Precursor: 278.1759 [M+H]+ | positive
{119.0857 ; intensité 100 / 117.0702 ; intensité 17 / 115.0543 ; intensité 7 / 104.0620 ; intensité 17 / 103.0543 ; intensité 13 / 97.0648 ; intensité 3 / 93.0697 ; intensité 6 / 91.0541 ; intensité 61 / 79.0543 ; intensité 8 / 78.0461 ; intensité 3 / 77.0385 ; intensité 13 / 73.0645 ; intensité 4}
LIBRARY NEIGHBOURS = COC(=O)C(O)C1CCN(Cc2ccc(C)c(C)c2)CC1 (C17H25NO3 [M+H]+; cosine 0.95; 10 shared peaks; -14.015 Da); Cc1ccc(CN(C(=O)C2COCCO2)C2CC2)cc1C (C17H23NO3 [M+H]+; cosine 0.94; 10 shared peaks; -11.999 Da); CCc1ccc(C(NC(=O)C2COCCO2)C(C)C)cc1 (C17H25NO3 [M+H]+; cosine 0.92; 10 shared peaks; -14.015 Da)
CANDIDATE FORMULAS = C16H23NO3 (+3.0 ppm), C14H25F2NS (+3.8 ppm), C10H24N5O2P (+6.7 ppm), C13H27NO3S (-9.2 ppm); 9 CHNOPSFCl formulas within 10 ppm
FORMULA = C16H23NO3
SMILES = C(C)(CC)(CC(=O)O)NC(=O)Cc1cc(C)ccc1C
INSTRUMENT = Bruker timsTOF Pro 2
COLLISION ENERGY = 60 eV
CCS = 162.9
